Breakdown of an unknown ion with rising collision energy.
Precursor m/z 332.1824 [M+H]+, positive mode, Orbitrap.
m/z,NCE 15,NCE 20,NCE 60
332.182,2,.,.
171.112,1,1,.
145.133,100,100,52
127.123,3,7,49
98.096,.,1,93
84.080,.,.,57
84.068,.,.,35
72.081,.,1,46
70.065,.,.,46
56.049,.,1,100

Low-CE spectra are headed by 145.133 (C7H17N2O+); high-CE spectra are headed by 56.049 (C3H6N+).
What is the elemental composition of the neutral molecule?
C15H21N7O2
Assigned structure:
CC(O)CN1CCN(C(=O)Nc2ccc(-n3cnnn3)cc2)CC1
